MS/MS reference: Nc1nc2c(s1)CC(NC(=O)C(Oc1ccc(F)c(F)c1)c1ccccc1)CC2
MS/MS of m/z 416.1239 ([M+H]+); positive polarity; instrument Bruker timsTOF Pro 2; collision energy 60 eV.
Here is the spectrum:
168.0599 : 39
167.0852 : 11
153.0461 : 63
152.0406 : 70 <C7H8N2S+>
151.0330 : 100 <C7H7N2S+>
126.0370 : 9 <C6H8NS+>
126.0250 : 12 <C5H6N2S+>
124.0217 : 13 <C6H6NS+>
119.0608 : 33
118.0417 : 9
111.0266 : 18
110.0188 : 16
109.0108 : 13 <C6H5S+>
93.0576 : 20
92.0501 : 8
91.0545 : 14 <C7H7+>
